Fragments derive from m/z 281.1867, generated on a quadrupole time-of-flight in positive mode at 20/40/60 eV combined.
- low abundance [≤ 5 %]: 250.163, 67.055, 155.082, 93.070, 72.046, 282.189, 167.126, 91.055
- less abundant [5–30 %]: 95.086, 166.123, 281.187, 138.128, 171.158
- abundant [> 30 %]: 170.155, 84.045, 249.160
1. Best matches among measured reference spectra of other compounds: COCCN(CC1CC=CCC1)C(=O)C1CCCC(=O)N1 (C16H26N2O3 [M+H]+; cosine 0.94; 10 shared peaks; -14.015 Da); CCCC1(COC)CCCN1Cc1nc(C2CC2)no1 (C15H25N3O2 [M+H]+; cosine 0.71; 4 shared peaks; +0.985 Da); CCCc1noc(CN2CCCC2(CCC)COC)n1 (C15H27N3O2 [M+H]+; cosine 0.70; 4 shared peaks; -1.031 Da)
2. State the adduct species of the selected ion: [M+H]+
3. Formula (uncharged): C15H24N2O3
4. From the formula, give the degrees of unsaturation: 5
5. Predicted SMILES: COCCN(CC1CC=CCC1)C(=O)C1CCC(=O)N1
